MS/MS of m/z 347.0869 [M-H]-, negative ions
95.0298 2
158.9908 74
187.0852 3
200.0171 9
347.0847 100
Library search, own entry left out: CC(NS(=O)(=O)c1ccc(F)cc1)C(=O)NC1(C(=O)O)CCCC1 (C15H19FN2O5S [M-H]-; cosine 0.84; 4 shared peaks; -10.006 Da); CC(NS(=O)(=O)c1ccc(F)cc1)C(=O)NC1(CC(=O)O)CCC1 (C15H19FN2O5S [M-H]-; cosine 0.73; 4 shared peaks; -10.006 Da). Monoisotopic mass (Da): 348.0944. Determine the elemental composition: C17H17FN2O3S. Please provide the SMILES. N(C1CCN(c2ccc(C)cc2)C1=O)S(=O)(=O)c1cccc(F)c1. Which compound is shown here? 3-FLUORO-N-[1-(4-METHYLPHENYL)-2-OXOPYRROLIDIN-3-YL]BENZENE-1-SULFONAMIDE. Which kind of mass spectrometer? Orbitrap ID-X. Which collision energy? NCE 20.
